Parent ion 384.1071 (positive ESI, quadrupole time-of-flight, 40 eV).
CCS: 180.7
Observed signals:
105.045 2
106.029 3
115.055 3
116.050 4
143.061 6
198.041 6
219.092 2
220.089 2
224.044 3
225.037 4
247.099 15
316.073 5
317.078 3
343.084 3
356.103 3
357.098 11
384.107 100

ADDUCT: [M+H]+
FORMULA: C19H12F3N5O
NAME: 4-[4-(1H-pyrazol-1-yl)phenoxy]-2-(pyridin-3-yl)-6-(trifluoromethyl)pyrimidine
SMILES: FC(F)(F)c1cc(Oc2ccc(-n3cccn3)cc2)nc(-c2cccnc2)n1
